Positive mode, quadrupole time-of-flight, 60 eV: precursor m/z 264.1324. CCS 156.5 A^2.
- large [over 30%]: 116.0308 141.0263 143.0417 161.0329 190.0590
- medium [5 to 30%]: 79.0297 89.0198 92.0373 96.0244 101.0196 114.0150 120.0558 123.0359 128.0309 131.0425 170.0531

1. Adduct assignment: [M+H]+
2. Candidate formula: C11H16F3N3O
3. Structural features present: alcohol; aniline nitrogen; pyrimidine; trifluoromethyl
4. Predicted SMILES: CCCC(O)CNc1nc(C)cc(C(F)(F)F)n1
